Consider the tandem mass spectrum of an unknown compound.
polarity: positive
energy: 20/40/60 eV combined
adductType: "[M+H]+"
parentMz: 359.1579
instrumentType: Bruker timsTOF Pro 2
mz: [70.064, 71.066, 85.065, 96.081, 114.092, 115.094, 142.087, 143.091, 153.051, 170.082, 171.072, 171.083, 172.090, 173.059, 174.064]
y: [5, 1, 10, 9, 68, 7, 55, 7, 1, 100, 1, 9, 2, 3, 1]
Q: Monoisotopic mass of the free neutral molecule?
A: 358.1504
Q: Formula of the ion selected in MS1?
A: C17H22F3N2O3+
Q: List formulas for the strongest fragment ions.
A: 170.082 C8H12NO3+; 142.087 C7H12NO2+; 114.092 C6H12NO+; 96.081 C6H10N+; 85.065 C5H9O+
Q: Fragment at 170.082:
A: C8H12NO3+
Q: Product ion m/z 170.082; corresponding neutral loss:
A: C9H10F3N
Q: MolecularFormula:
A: C17H21F3N2O3
Q: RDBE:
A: 7
Q: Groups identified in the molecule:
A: amide, lactam, alcohol, benzene ring, trifluoromethyl
Q: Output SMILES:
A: Cc1cc(C(F)(F)F)ccc1CNC(=O)CN1CCCCC(O)C1=O
